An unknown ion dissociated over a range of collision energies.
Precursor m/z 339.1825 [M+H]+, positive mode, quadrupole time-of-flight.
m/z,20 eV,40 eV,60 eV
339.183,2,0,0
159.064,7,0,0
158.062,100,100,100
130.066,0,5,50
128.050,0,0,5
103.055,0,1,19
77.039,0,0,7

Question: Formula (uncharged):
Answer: C19H22N4O2
Question: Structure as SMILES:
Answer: Cc1nc(C2(NC(=O)c3cn(C)c4ccccc34)CCCCC2)no1
